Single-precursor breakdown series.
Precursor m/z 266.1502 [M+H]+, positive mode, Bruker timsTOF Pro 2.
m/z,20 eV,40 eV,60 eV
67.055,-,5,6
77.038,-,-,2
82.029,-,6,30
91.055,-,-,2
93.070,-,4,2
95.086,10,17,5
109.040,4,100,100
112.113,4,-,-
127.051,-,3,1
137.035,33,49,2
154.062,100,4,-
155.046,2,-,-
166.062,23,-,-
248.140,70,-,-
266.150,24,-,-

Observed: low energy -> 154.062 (C6H8N3O2+) base peak; high energy -> 109.040 (C5H5N2O+) base peak.
{"fragments": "248.140 C13H18N3O2+; 166.062 C7H8N3O2+; 154.062 C6H8N3O2+; 137.035 C6H5N2O2+; 109.040 C5H5N2O+; 95.086 C7H11+; 82.029 C4H4NO+", "formula": "C13H19N3O3", "smiles": "COc1cnc(C(=O)NCC2CCCCC2O)nc1"}
